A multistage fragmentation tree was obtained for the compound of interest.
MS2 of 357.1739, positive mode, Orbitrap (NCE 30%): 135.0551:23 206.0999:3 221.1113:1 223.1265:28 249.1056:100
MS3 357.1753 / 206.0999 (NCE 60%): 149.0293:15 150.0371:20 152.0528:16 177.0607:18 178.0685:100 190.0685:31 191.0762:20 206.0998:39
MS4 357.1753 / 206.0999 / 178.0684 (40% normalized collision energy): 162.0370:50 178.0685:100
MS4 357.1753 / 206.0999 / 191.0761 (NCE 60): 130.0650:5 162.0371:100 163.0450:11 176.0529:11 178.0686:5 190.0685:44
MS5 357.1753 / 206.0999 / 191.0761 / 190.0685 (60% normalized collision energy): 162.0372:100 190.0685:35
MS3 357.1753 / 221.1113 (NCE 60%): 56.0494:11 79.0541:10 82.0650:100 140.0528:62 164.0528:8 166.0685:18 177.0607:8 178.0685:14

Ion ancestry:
C19H25N4OS+, minus C7H9N3O gives C12H16NS+, minus C2H4 gives C10H12NS+
C19H25N4OS+, minus C7H9N3O gives C12H16NS+, minus CH3 gives C11H13NS+, minus H gives C11H12NS+
C19H25N4OS+, minus C7H8N2O gives C12H17N2S+
ADDUCT: [M+H]+
FORMULA: C19H24N4OS
SMILES: O=C(NCc1ccncc1)N1CCC(c2nc3c(s2)CCCC3)CC1
